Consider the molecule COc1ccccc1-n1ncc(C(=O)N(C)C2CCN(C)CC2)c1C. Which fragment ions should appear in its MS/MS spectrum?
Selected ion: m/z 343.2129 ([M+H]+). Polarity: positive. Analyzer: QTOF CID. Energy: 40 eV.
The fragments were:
98.097 (0.03) (C6H12N+), 172.064 (0.06) (C10H8N2O+), 183.056 (0.02) (C11H7N2O+), 200.059 (0.16) (C11H8N2O2+), 215.082 (1.00) (C12H11N2O2+)
CCS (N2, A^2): 188.2
